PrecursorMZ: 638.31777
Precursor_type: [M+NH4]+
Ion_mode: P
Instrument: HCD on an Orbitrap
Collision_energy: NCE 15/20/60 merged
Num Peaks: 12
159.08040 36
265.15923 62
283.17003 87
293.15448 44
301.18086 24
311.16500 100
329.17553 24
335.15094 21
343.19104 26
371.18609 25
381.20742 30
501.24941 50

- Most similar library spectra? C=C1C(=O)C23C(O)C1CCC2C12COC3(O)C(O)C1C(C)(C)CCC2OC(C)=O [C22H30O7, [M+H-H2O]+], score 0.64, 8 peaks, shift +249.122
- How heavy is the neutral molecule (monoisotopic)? 620.2833
- Determine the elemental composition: C32H44O12
- Unsaturation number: 11
- What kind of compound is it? Prenol lipids / Diterpenoids
- Natural-product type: Terpenoids / Diterpenoids
- Translate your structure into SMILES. C=C1C(OC(C)=O)C(OC(=O)C(C)C)C(=O)C(C)(C)C=CC(C)C(=O)C2(OC(C)=O)CC(C)C(OC(C)=O)C2C1OC(C)=O
- Reported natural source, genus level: Euphorbia
